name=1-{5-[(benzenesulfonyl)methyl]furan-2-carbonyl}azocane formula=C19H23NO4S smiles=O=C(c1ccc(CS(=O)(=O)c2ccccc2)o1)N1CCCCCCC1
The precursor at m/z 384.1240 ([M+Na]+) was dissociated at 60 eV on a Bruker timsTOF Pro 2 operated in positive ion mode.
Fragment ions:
over 30%:
81.034 [C5H5O+]
5 to 30%:
192.139 [C12H18NO+]	95.050 [C6H7O+]
up to 5%:
108.044 [C6H6NO+]	112.114 [C7H14N+]
